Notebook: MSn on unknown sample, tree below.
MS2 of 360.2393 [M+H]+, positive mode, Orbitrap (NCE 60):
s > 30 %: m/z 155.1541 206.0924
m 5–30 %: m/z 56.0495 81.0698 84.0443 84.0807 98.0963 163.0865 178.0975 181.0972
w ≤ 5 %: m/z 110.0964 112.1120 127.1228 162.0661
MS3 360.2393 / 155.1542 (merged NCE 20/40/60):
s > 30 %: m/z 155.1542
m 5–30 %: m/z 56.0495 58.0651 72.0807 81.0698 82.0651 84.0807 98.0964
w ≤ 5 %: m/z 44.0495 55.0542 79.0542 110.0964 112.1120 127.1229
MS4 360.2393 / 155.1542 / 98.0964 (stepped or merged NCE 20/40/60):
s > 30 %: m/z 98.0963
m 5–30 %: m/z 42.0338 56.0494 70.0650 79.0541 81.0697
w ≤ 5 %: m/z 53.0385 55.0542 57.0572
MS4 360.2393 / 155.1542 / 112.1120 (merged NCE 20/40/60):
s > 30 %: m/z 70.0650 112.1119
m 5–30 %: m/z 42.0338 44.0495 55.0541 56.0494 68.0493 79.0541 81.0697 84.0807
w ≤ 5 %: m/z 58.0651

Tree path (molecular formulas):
C19H30N5O2+, minus C10H11N3O2 gives C9H19N2+, minus C3H7N gives C6H12N+
C19H30N5O2+, minus C10H11N3O2 gives C9H19N2+, minus C2H5N gives C7H14N+
Q: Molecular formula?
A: C19H29N5O2
Q: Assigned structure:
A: c1cc(NC(=O)N2C3CCC2CN(CC)CC3)ncc1N1CCOCC1
